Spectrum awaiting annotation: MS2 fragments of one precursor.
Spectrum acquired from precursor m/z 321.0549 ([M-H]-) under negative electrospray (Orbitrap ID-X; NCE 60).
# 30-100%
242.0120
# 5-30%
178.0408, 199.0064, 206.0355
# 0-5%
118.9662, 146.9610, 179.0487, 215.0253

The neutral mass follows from [M-H]- as 321.0549 + 1.0073 = 322.0622 Da.
Accurate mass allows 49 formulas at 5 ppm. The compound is C17H11ClN4O (+0.1 ppm, 14 rings plus double bonds).
Fragment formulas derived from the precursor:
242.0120 C12H5ClN3O-, loss of C5H5N
206.0355 C12H4N3O-, loss of C5H6ClN
199.0064 C11H4ClN2-, loss of C6H6N2O
178.0408 C11H4N3-, loss of C6H6ClNO
Structure: O=C(Nc1cc(Cl)cc2c1[nH]c1cnccc12)c1cccnc1 (C17H11ClN4O).
Structural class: Pyridoindoles
